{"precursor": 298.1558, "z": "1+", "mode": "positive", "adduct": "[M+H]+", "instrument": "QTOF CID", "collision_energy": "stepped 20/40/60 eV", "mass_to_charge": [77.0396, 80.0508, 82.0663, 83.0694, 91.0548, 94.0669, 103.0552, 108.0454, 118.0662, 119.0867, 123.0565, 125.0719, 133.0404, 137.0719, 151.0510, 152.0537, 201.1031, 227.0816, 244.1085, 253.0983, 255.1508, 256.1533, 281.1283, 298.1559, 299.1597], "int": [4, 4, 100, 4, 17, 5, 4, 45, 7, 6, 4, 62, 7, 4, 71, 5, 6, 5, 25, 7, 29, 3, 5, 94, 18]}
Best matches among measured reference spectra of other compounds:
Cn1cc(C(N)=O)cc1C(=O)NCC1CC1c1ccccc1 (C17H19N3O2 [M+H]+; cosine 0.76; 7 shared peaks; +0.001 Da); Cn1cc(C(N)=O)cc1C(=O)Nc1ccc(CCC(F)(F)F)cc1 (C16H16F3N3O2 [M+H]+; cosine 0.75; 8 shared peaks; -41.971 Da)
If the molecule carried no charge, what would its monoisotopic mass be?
297.1477
Molecular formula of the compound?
C17H19N3O2
For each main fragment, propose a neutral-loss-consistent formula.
255.1508 C16H19N2O+, 151.0510 C7H7N2O2+, 125.0719 C6H9N2O+, 108.0454 C6H6NO+, 82.0663 C5H8N+
Output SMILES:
c1cc(C2CCC2)ccc1NC(=O)c1cc(C(N)=O)cn1C
What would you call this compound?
N2-(4-cyclobutylphenyl)-1-methyl-1H-pyrrole-2,4-dicarboxamide
